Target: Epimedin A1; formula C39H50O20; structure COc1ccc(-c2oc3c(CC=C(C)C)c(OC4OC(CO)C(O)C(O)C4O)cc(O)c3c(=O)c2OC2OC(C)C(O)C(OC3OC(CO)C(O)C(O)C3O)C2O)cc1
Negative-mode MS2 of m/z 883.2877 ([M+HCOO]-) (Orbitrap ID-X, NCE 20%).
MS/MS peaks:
mz,intensity,formula
675.2286,999,C33H39O15-
367.1184,815,C21H19O6-
529.1703,83,C27H29O11-
